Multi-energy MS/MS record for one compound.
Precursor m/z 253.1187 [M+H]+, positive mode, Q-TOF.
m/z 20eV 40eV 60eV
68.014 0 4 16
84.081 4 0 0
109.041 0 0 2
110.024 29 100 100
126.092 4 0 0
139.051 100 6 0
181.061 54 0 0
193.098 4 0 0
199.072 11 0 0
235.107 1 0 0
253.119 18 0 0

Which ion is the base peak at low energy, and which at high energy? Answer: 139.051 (C6H7N2O2+) and 110.024 (C5H4NO2+), respectively.
{"fragments": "199.072 C8H11N2O4+; 181.061 C8H9N2O3+; 139.051 C6H7N2O2+; 110.024 C5H4NO2+; 68.014 C3H2NO+", "formula": "C12H16N2O4", "name": "3-[N-(cyclopropylmethyl)-1-(5-methyl-1,3-oxazol-4-yl)formamido]propanoic acid", "smiles": "Cc1ocnc1C(=O)N(CCC(=O)O)CC1CC1"}
